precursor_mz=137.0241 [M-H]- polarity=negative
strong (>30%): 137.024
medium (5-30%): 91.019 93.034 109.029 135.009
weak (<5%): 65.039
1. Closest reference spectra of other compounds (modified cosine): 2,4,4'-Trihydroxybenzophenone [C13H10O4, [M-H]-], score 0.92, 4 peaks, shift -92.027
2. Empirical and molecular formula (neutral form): C7H6O3
3. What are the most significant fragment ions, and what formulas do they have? 109.029 C6H5O2-, 93.034 C6H5O-, 91.019 C6H3O-
4. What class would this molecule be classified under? Organooxygen compounds / Carbonyl compounds
5. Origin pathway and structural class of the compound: Shikimates and Phenylpropanoids / Phenolic acids (C6-C1)
6. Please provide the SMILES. O=Cc1ccc(O)cc1O
7. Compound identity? 2,4-DIHYDROXYBENZALDEHYDE
8. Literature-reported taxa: Morus macroura, Morus alba, Cassia grandis, Cassia fistula
9. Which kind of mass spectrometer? Orbitrap ID-X
10. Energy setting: NCE 20%
